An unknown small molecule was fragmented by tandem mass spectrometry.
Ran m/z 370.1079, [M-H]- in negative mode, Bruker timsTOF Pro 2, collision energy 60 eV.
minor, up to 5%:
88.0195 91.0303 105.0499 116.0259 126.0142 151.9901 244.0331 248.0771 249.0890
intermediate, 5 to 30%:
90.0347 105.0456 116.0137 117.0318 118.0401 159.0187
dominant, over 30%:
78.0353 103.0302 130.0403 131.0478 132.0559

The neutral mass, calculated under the [M-H]- assumption, is 370.1079 + 1.0073 = 371.1152 Da.
Note: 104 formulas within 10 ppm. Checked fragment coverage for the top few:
C15H21N3O6S +0.2 ppm, 100%
C18H18ClN5O2 +0.7 ppm, 98%
C14H16F3N7S +3.2 ppm, 100%
C16H17N7O2S -3.4 ppm, 100%
Fragment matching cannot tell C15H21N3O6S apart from C18H18ClN5O2; the correct formula is C18H18ClN5O2 (+0.7 ppm, RDBE 12).
Working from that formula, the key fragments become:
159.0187 C8H3N2O2-, loss of C10H14ClN3
151.9901 C7H3ClNO-, loss of C11H14N4O
132.0559 C7H6N3-, loss of C11H11ClN2O2
130.0403 C7H4N3-, loss of C11H13ClN2O2
118.0401 C6H4N3-, loss of C12H13ClN2O2
116.0259 C6H2N3-, loss of C12H15ClN2O2
116.0137 C7H2NO-, loss of C11H15ClN4O
103.0302 C6H3N2-, loss of C12H14ClN3O2
90.0347 C6H4N-, loss of C12H13ClN4O2
Substructures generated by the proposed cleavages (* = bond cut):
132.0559 *c1cncc2ncn(C)c12
130.0403 *c1cncc2ncn(C)c12
118.0401 *c1cncc2ncn(*)c12
116.0259 *c1cncc2ncn(*)c12
Everything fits CCCNC(=O)c1ccc(NC(=O)c2cncc3ncn(C)c23)cc1Cl, a C18H18ClN5O2 molecule.
